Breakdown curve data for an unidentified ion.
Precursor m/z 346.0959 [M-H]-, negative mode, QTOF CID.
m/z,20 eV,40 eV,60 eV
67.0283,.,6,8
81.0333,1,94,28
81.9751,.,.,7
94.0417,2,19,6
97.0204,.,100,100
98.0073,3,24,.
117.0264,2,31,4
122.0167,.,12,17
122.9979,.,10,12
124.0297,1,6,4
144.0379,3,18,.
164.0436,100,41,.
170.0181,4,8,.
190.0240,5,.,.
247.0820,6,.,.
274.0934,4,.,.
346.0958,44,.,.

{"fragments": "164.0436 C5H5F3N3-, 144.0379 C5H4F2N3-, 98.0073 C4H4NS-", "formula": "C13H16F3N5OS", "smiles": "Cc1cnc(C(C)(C)NC(=O)Nc2cnn(CC(F)(F)F)c2)s1", "name": "3-[2-(5-methyl-1,3-thiazol-2-yl)propan-2-yl]-1-[1-(2,2,2-trifluoroethyl)-1H-pyrazol-4-yl]urea"}
